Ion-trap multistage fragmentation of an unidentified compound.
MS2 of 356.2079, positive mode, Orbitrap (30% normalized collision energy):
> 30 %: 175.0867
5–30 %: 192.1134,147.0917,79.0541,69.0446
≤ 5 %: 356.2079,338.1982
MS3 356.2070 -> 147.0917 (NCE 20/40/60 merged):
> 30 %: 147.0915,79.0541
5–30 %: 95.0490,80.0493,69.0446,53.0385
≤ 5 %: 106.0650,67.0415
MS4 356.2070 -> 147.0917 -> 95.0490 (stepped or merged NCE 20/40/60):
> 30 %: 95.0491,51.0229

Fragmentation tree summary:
C19H26N5O2+ -(C10H15N3O2)-> C9H11N2+
adduct: [M+H]+
formula: C19H25N5O2
smiles: OC1CC(Cn2cccn2)CC1NC(=O)c1c(C)nc(C2CC2)nc1C
